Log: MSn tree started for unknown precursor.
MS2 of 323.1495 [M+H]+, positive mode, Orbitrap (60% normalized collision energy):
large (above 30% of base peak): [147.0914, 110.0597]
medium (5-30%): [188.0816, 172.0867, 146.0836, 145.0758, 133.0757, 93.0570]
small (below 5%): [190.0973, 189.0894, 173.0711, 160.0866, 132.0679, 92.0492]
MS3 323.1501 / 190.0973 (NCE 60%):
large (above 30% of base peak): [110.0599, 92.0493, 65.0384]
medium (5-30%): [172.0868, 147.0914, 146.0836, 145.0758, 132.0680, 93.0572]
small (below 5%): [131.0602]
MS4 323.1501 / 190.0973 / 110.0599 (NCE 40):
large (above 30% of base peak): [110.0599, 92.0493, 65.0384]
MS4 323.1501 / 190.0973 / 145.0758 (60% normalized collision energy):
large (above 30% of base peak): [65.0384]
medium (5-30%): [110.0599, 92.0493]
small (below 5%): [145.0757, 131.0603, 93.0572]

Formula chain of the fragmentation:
C18H19N4O2+, minus C8H7NO gives C10H12N3O+, minus CH3NO gives C9H9N2+
Deduce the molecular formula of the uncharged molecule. C18H18N4O2. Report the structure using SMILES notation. COc1ccccc1C=NNC(=O)c1c(C)nc2ccc(C)cn12.
